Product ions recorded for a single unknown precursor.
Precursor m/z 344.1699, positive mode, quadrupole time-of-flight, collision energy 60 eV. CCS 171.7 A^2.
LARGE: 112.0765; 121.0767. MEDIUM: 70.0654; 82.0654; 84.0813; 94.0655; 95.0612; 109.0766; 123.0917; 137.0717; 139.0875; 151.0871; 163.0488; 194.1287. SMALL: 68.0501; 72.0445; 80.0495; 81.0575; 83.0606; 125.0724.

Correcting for [M+H]+, the parent compound comes out at 344.1699 - 1.0073 = 343.1626 Da.
Got 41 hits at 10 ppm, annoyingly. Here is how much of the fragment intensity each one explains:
C15H20F3N5O +1.8 ppm, 100%
C11H22N9O2P -2.3 ppm, 100%
C17H21N5O3 -5.3 ppm, 100%
C12H21N7O5 +6.4 ppm, 100%
Tied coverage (C15H20F3N5O / C17H21N5O3). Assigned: C15H20F3N5O | +1.8 ppm | RDBE 7
Reading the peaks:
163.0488 C6H6F3N2+, loss of C9H15N3O
151.0871 C8H11N2O+, loss of C7H10F3N3
139.0875 C7H11N2O+, loss of C8H10F3N3
137.0717 C7H9N2O+, loss of C8H12F3N3
112.0765 C6H10NO+, loss of C9H11F3N4
109.0766 C6H9N2+, loss of C9H12F3N3O
94.0655 C6H8N+, loss of C9H13F3N4O
84.0813 C5H10N+, loss of C10H11F3N4O
82.0654 C5H8N+, loss of C10H13F3N4O
Putative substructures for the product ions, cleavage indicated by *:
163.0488 *Cc1nccn1CC(F)(F)F
112.0765 *CC1CN(C*)CCO1
109.0766 *C(*)Cn1cc(C)cn1
Structure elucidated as Cc1cnn(CC2CN(Cc3nccn3CC(F)(F)F)CCO2)c1; its formula is C15H20F3N5O.
